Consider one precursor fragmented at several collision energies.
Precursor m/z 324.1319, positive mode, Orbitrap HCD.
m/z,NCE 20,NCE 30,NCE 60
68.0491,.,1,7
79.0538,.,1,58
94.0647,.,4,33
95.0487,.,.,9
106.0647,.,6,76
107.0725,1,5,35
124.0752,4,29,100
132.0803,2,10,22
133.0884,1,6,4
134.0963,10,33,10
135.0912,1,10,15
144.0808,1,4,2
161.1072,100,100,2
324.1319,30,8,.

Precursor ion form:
[M+H]+
Top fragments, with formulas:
161.1072 C10H13N2+; 135.0912 C8H11N2+; 134.0963 C9H12N+; 132.0803 C9H10N+; 107.0725 C7H9N+; 106.0647 C7H8N+; 94.0647 C6H8N+
What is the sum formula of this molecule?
C16H16F3N3O
Give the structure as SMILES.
c1(C)cccc(CN2CC(Oc3ccnc(C(F)(F)F)c3)C2)n1
